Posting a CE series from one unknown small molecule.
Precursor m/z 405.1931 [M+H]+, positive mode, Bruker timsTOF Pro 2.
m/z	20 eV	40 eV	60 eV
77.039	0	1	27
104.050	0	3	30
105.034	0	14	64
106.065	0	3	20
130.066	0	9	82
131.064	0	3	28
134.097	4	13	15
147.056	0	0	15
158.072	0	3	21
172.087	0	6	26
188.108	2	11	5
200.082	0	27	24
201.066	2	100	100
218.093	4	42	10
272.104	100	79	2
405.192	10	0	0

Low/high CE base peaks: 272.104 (C14H14N3O3+) / 201.066 (C11H9N2O2+).
FRAGMENTS	272.104 C14H14N3O3+, 218.093 C11H12N3O2+, 201.066 C11H9N2O2+, 200.082 C11H10N3O+, 188.108 C12H14NO+, 172.087 C10H10N3+, 147.056 C8H7N2O+, 134.097 C9H12N+
FORMULA	C23H24N4O3
SMILES	O=C(CCc1nnc(-c2ccccc2)o1)NCCC(=O)N1CCCc2ccccc21
